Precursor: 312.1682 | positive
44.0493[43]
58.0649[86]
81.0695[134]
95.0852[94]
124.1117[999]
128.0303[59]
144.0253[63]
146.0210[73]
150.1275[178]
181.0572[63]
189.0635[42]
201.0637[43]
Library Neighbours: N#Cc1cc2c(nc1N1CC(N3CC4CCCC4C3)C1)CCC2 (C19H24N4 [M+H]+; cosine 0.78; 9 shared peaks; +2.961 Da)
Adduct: [M+H]+
Candidate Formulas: C16H20F3N3 (0.0 ppm), C11H26N3O5P (-0.3 ppm), C14H17N9 (+0.7 ppm); 9 CHNOPSFCl formulas within 5 ppm
Formula: C16H20F3N3
Fragments: 150.1275 C10H16N+, 124.1117 C8H14N+, 95.0852 C7H11+, 81.0695 C6H9+, 58.0649 C3H8N+
Smiles: FC(F)(F)c1cccnc1N1CC(N2CC3CCCC3C2)C1
Name: 2-(3-{octahydrocyclopenta[c]pyrrol-2-yl}azetidin-1-yl)-3-(trifluoromethyl)pyridine
Instrument: Orbitrap ID-X
Collision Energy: 60% (normalized)
